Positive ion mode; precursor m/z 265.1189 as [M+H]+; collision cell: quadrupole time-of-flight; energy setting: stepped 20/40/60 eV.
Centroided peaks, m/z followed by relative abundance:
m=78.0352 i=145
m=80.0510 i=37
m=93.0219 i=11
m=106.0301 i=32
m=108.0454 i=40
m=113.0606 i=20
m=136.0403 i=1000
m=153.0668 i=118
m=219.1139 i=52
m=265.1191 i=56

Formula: C13H16N2O4
Fragments: 219.1139 C12H15N2O2+; 153.0668 C7H9N2O2+; 136.0403 C7H6NO2+; 108.0454 C6H6NO+; 78.0352 C5H4N+
Neutral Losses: CH2O2 (formic acid (or H2O + CO)) to 219.1139
Smiles: COc1ncccc1C(=O)NC(C)(C(=O)O)C1CC1
